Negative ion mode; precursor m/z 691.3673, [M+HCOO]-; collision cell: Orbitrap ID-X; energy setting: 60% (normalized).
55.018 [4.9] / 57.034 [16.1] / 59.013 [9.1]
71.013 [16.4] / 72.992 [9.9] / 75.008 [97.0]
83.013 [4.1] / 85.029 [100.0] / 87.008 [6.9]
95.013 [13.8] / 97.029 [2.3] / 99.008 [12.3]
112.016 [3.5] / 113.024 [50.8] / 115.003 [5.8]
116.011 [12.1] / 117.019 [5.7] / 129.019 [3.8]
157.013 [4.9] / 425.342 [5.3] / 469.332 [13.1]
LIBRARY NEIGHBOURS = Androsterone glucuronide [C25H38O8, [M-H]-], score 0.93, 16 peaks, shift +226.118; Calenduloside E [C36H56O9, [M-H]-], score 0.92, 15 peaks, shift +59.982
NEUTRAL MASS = 646.3717
FORMULA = C36H54O10
PRECURSOR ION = C37H55O12-
DIAGNOSTIC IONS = 113.024 = hexuronic-acid or hexose ring fragment; 59.013 = acetate or sugar cross-ring ion
RDBE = 10
CLASS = Lipids and lipid-like molecules / Prenol lipids
NP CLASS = Terpenoids / Triterpenoids
SMILES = C12(C)CCC3(C)CCC(C)(C(=O)O)CC3C1=CC(=O)C1C3(C)CCC(OC4OC(C(=O)O)C(O)C(O)C4O)C(C)(C)C3CCC12C
NAME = Monoglucuronylglycyrrhetinic acid
MAIN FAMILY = Fabaceae
